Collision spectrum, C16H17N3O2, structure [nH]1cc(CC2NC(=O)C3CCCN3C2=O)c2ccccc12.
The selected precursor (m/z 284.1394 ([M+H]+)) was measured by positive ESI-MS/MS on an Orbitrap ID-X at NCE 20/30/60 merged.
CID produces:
TALL, above 30% of base peak: [130.0650 [C9H8N+]]
MEDIUM, 5-30%: [284.1398 [C16H18N3O2+] / 170.0601 [C11H8NO+]]
SHORT, below 5%: [132.0806 [C9H10N+] / 70.0649 [C4H8N+] / 159.0917 [C10H11N2+] / 147.0440 / 103.0542]
